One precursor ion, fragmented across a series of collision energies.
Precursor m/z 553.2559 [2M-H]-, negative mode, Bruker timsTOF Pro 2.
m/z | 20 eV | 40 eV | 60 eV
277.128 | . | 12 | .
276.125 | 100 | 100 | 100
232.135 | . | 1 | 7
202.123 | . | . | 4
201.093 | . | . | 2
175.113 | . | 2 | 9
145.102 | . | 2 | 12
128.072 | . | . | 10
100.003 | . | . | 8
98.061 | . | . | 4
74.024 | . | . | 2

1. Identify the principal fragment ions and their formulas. 276.125 C15H18NO4-, 145.102 C11H13-, 128.072 C6H10NO2-
2. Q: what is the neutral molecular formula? C15H19NO4
3. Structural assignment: Cc1ccccc1C1(C(=O)NCC(=O)O)CCOCC1
